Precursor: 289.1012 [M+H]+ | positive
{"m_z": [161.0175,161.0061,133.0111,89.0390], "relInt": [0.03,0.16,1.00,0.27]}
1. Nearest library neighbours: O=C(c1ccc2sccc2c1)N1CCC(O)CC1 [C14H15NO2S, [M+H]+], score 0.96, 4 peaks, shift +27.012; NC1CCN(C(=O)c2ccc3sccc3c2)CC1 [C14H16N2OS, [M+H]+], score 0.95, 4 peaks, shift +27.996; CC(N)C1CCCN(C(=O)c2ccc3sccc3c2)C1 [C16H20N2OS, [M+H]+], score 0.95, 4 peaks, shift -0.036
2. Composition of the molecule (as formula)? C15H16N2O2S
3. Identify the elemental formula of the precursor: C15H17N2O2S+
4. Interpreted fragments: 161.0061 C9H5OS+; 133.0111 C8H5S+
5. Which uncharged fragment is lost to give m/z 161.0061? C6H12N2O
6. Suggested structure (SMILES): NC(=O)C1CCCN(C(=O)c2ccc3sccc3c2)C1
7. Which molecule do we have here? 1-(1-benzothiophene-5-carbonyl)piperidine-3-carboxamide
8. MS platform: Bruker timsTOF Pro 2
9. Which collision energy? 60 eV
10. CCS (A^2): 234.7
